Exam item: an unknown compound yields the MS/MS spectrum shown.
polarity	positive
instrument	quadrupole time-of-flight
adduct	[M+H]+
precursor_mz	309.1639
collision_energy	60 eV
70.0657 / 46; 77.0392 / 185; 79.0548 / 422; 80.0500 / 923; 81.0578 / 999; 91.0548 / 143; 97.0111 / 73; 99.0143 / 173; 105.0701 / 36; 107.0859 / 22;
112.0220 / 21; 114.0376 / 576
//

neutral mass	308.1558
formula	C16H24N2O2S
rdbe	6
groups	urea, thiophene
name	3-{3-ethoxyspiro[3.4]octan-1-yl}-1-(4-methylthiophen-3-yl)urea
smiles	CCOC1CC(NC(=O)Nc2cscc2C)C12CCCC2
